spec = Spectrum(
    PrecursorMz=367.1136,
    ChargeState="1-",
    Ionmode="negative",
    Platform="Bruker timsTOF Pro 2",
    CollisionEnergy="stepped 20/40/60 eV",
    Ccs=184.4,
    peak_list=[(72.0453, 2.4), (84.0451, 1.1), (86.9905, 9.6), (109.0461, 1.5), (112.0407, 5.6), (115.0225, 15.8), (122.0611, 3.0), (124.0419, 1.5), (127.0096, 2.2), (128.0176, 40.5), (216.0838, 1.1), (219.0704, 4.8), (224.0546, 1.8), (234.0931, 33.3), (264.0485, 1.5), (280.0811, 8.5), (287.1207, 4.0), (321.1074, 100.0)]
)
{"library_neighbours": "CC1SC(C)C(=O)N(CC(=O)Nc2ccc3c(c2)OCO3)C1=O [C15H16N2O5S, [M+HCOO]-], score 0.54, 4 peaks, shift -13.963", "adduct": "[M+HCOO]-", "neutral_mass": "322.1151", "formula": "C16H19FN2O2S", "precursor_ion": "C17H20FN2O4S-", "smiles": "Cc1cc(CSC(C)C(=O)NCCc2ccc(F)cc2)on1"}
